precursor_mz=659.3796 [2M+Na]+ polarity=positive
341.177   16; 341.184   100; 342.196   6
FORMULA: C18H26N2O3
INSTRUMENT: Bruker timsTOF Pro 2
COLLISION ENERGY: 40 eV
CCS: 256.7
